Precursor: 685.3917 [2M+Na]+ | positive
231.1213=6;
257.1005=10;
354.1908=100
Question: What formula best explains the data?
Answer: C17H25N5O2
Question: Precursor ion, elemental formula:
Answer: C34H50N10NaO4+
Question: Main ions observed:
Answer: 354.1908 C17H25N5NaO2+; 231.1213 C10H16N4NaO+
Question: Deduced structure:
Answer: n1(C)ccnc(N2CCCC(NC(=O)NC3C=CCCC3)C2)c1=O
Question: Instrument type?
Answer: Bruker timsTOF Pro 2
Question: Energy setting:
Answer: 60 eV
Question: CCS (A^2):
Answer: 259.1
